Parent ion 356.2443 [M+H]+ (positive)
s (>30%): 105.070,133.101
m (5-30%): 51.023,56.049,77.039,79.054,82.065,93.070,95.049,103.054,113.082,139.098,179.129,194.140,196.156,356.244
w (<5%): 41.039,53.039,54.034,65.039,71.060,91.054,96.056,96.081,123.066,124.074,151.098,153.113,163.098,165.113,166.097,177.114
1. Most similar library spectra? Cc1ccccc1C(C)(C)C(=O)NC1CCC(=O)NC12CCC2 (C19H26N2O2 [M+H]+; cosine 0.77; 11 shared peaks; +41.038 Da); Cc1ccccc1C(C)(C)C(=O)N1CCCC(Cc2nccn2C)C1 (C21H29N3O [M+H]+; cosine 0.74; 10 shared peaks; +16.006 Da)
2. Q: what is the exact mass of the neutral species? 355.2372
3. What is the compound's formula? C20H29N5O
4. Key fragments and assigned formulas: 196.156 C9H18N5+, 194.140 C9H16N5+, 133.101 C10H13+
5. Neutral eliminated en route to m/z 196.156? C11H12O
6. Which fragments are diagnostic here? 77.039 = phenyl
7. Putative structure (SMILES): Cc1ccc(C(C)(C)C(=O)N2CCC(c3nc(N(C)C)n[nH]3)CC2)cc1
8. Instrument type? Orbitrap ID-X, MSn scans merged into one pseudo-MS2
9. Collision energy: stepped or merged NCE 20/30/40/60
